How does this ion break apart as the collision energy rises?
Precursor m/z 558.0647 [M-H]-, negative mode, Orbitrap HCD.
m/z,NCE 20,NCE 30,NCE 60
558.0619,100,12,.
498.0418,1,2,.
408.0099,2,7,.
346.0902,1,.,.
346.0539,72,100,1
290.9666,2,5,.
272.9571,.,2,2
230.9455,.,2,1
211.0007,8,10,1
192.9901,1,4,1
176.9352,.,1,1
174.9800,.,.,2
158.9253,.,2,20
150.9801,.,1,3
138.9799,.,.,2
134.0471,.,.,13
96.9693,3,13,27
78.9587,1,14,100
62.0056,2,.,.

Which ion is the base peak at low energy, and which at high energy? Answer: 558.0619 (C15H22N5O14P2-) and 78.9587 (O3P-), respectively.
What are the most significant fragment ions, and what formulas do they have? 158.9253 HO6P2-; 134.0471 C5H4N5-; 96.9693 H2O4P-; 78.9587 O3P-
Formula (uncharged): C15H23N5O14P2
Deduced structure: Nc1ncnc2c1ncn2C1OC(COP(=O)(O)OP(=O)(O)OCC(O)C(O)C(O)C=O)C(O)C1O
State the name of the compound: Adenosine 5'-diphosphoribose
